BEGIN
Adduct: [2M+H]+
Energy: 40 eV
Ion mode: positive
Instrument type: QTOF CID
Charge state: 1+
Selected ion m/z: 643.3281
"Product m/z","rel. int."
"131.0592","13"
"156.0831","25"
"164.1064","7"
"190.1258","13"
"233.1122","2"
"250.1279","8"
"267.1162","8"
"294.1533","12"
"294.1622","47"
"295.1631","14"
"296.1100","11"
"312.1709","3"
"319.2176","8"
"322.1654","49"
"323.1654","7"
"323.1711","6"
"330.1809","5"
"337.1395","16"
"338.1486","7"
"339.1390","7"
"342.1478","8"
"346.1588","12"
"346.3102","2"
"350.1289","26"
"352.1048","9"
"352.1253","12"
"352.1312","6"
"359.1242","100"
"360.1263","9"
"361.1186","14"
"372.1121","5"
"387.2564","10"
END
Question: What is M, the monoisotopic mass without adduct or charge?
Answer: 321.1590
Question: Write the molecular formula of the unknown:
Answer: C18H19N5O
Question: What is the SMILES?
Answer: Cc1ccc(-n2nnnc2N2CCOC(c3ccccc3)C2)cc1
